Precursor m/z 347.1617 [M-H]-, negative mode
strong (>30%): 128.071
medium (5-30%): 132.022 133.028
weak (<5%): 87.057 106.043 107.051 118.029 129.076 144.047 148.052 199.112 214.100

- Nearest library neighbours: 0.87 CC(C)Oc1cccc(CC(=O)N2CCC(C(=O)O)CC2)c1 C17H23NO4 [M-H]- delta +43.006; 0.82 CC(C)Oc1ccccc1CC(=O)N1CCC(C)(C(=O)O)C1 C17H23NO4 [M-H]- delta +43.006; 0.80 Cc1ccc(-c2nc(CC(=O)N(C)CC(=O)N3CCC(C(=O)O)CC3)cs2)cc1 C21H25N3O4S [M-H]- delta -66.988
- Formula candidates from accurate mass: C19H28N2S2 (-1.2 ppm), C18H24N2O5 (+1.3 ppm), C21H23F3O (-3.2 ppm), C12H25N6O4P (+4.3 ppm), C17H27F2O3P (+6.9 ppm); 55 CHNOPSFCl formulas within 10 ppm
- Suggest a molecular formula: C18H24N2O5
- Interpreted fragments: 132.022 C8H4O2-; 128.071 C6H10NO2-; 106.043 C7H6O-
- Tentative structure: COc1ccccc1CC(=O)N(C)CC(=O)N1CCC(C(=O)O)CC1
- Best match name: 1-{2-[2-(2-methoxyphenyl)-N-methylacetamido]acetyl}piperidine-4-carboxylic acid
- MS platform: Bruker timsTOF Pro 2
- CE: 60 eV
- CCS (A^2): 180.4
